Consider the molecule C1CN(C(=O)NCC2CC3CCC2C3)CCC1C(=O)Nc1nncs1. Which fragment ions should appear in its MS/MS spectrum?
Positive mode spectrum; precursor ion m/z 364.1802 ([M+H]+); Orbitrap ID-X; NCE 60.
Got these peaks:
# Tall (over 30%)
112.075 [C6H10NO+],84.080 [C5H10N+]
# Medium (5 to 30%)
102.012 [C2H4N3S+],94.065 [C6H8N+],67.054 [C5H7+],56.049 [C3H6N+]
# Short (up to 5%)
127.991 [C3H2N3OS+],68.049 [C4H6N+],55.054 [C4H7+]
